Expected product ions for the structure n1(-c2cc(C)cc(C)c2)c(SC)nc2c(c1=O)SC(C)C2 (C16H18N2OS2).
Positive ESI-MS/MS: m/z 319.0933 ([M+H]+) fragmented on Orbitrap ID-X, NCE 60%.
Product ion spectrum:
68.0491=31 79.0538=10 80.0490=7 97.0102=17 105.0695=33[C8H9+] 112.0211=16 123.0800=15 131.0725=8 132.0803=100 133.0756=9 157.0010=17 163.0446=42 175.0447=41 176.0525=17 178.0682=90 201.0479=8[C11H9N2S+] 228.0712=9[C13H12N2S+] 243.0948=16[C14H15N2S+] 271.0899=30[C15H15N2OS+]
